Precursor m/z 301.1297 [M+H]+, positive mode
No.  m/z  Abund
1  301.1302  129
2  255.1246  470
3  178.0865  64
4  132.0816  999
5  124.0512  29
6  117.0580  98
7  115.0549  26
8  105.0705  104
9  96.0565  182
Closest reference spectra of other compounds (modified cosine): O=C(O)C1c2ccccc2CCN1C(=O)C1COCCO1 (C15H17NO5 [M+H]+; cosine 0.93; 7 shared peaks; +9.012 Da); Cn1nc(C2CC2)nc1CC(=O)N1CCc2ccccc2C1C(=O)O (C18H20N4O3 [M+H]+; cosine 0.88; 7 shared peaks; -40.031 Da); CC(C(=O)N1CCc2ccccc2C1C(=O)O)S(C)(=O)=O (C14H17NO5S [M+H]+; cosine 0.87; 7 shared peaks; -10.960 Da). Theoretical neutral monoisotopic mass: 300.1222. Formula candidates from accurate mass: C15H16N4O3 (+0.6 ppm), C12H25FO3S2 (-1.6 ppm), C8H21FN6OS2 (+7.3 ppm); 37 CHNOPSFCl formulas within 10 ppm. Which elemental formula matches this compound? C15H16N4O3. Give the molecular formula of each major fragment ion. 255.1246 C14H15N4O+, 132.0816 C9H10N+, 117.0580 C8H7N+, 105.0705 C8H9+, 96.0565 C4H6N3+. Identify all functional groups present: carboxylic acid, amide, benzene ring. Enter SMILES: Cc1n[nH]c(CC(=O)N2CCc3ccccc3C2C(=O)O)n1. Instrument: Bruker timsTOF Pro 2. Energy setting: 20/40/60 eV combined. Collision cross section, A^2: 172.1.
